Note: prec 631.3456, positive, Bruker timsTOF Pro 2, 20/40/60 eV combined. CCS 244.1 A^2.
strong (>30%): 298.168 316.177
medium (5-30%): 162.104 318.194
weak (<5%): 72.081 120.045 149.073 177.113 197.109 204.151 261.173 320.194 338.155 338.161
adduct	[2M+H]+
formula	C16H21N5O2
smiles	Cc1cccnc1C(=O)NCC1CC(c2nncn2C)CC1O
